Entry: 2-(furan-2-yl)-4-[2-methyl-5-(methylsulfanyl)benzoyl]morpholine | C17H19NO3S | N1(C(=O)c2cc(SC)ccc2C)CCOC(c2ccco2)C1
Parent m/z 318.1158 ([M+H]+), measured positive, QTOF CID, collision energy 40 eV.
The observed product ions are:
strong (>30%): 137.042 165.037
medium (5-30%): 91.055 122.019
weak (<5%): 93.070 97.011 103.055 104.062 116.062 128.062 156.093 166.078
Collision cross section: 172.6
